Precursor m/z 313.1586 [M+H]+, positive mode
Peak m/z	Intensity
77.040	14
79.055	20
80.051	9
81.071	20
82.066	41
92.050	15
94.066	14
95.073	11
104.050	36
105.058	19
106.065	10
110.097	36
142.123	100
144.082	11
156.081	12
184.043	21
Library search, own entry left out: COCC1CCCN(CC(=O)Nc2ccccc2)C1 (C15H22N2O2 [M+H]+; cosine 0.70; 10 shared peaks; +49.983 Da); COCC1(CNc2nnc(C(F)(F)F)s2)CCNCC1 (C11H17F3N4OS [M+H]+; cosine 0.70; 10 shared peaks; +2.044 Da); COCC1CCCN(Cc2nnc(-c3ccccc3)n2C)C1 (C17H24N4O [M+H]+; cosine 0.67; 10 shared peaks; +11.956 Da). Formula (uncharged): C15H24N2O3S. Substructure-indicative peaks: 77.040 = phenyl. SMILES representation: COCC1(CNc2ccccc2S(C)(=O)=O)CCNCC1. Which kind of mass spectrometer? Bruker timsTOF Pro 2. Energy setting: 60 eV. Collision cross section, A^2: 168.2.
